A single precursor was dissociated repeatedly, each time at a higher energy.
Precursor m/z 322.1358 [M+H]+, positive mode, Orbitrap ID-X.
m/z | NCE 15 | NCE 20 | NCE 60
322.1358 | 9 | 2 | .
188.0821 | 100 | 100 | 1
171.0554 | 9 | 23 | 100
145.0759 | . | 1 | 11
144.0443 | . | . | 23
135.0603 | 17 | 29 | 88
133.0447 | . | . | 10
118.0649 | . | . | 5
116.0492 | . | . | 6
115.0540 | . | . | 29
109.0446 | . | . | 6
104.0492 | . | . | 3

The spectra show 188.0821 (C10H10N3O+) as the strongest signal at low energy, with 171.0554 (C10H7N2O+) taking its place at high energy.
Can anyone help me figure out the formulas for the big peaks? 188.0821 C10H10N3O+; 171.0554 C10H7N2O+; 145.0759 C9H9N2+; 144.0443 C9H6NO+; 135.0603 C9H8F+; 115.0540 C9H7+. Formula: C19H16FN3O. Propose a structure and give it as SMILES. O=C(NC1CCc2ccc(F)cc21)c1cn[nH]c1-c1ccccc1.
